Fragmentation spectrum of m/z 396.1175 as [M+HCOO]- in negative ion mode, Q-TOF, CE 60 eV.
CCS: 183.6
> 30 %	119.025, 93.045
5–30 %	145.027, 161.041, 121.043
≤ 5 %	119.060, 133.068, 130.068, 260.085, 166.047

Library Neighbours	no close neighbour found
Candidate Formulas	C17H16F3N3O2 (-0.5 ppm), C22H19ClFN (+0.8 ppm), C15H15F6N3 (+6.5 ppm), C15H24ClFNO3P (+7.6 ppm), C13H20F2N3O4P (+9.5 ppm); 75 CHNOPSFCl formulas within 10 ppm
Formula	C17H16F3N3O2
Smiles	O=C(Cc1cncnc1)N1CC(O)CC1c1ccccc1C(F)(F)F
